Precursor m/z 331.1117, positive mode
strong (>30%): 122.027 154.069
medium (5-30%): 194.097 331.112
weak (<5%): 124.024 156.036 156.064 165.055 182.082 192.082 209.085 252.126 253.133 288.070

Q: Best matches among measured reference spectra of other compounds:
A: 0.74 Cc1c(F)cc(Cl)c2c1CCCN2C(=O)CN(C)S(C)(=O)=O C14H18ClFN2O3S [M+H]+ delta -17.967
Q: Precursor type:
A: [M+H]+
Q: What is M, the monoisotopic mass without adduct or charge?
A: 330.1038
Q: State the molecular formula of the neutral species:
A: C17H18N2O3S
Q: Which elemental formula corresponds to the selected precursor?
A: C17H19N2O3S+
Q: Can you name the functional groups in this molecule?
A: amide; sulfonamide; benzene ring
Q: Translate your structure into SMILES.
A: S(C)(=O)(=O)N(C)CC(=O)Nc1ccc2c(c1)Cc1ccccc1-2
Q: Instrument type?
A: Bruker timsTOF Pro 2
Q: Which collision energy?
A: 20 eV
Q: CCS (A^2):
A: 180.7
